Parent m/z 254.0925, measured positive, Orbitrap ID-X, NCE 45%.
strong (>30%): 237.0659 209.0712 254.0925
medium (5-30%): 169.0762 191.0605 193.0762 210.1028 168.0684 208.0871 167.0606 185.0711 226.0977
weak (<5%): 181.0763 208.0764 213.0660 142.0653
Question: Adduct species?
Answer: [M+H]+
Question: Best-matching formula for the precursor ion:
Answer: C14H12N3O2+
Question: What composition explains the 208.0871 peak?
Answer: C13H10N3+
Question: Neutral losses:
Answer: H3N (ammonia) to 237.0659, CO2 (carbon dioxide) to 210.1028, CH2O2 (formic acid (or H2O + CO)) to 208.0871
Question: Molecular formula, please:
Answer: C14H11N3O2
Question: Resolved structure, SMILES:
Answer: c1ccccc1-n1nc(C)c2cc(C(=O)O)cnc21
